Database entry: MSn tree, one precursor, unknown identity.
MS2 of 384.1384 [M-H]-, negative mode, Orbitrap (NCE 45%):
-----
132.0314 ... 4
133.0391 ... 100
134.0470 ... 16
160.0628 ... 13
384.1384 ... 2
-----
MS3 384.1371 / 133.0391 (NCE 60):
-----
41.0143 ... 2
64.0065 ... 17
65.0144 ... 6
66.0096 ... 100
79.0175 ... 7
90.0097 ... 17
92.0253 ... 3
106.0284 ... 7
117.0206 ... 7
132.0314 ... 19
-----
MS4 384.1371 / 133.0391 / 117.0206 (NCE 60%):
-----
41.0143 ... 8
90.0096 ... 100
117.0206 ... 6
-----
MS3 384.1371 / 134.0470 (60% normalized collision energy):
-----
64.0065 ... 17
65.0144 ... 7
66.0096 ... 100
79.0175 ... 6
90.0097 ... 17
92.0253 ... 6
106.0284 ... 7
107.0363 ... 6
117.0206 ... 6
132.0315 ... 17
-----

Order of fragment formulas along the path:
C21H15FN7-, minus C16H12FN2 gives C5H3N5-, minus H2N gives C5HN4-
C21H15FN7-, minus C16H11FN2 gives C5H4N5-
FORMULA: C21H16FN7
SMILES: N(c1ncnc2nc[nH]c12)C(C)c1cc2ccc(F)cc2nc1-c1ccccn1
